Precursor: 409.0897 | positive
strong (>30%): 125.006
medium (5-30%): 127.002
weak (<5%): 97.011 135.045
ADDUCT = [M+H]+
CANDIDATE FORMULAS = C13H23F2O8PS (+1.2 ppm), C14H17FN2O11 (+1.9 ppm), C18H20N2O5S2 (+2.6 ppm); 239 CHNOPSFCl formulas within 10 ppm
FORMULA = C18H20N2O5S2
PRECURSOR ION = C18H21N2O5S2+
SMILES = Cc1ccsc1C(=O)N1CCN(S(=O)(=O)c2ccc3c(c2)OCCO3)CC1
INSTRUMENT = Bruker timsTOF Pro 2
COLLISION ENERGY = 40 eV
CCS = 193.2
